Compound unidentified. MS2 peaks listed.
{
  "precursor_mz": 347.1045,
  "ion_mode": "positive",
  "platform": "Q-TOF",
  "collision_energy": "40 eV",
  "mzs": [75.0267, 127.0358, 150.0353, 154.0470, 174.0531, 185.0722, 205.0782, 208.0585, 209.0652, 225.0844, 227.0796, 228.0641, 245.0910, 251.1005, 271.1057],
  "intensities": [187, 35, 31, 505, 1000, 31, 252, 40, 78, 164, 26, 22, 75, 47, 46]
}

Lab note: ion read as [M+H]+, so M = 347.1045 - 1.0073 = 346.0972 Da.
formula_candidates=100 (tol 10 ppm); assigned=C15H17F3N2O2S; error=+2.7 ppm; rdbe=7
What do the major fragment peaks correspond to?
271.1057 C13H14F3N2O+, loss of C2H4OS
174.0531 C8H7F3N+, loss of C7H11NO2S
150.0353 C8H5FNO+, loss of C7H13F2NOS
127.0358 C7H5F2+, loss of C8H13FN2O2S
75.0267 C3H7S+, loss of C12H11F3N2O2
So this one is 2-(methylsulfanyl)-N-{2-oxo-1-[2-(trifluoromethyl)phenyl]pyrrolidin-3-yl}propanamide, C15H17F3N2O2S, with SMILES CSC(C)C(=O)NC1CCN(c2ccccc2C(F)(F)F)C1=O.
